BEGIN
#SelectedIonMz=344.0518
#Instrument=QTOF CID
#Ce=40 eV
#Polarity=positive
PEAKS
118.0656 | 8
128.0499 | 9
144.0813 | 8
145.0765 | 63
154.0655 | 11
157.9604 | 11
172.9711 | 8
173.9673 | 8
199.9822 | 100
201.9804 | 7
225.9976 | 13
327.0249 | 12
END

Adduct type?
[M+H]+
Elemental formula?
C15H14BrN5
Major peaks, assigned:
225.9976 C8H9BrN3+, 199.9822 C6H7BrN3+, 145.0765 C9H9N2+
Neutral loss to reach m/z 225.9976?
C7H6N2
Unsaturation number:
11
Enter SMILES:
N#Cc1ccccc1N1CCN(c2ncc(Br)cn2)CC1
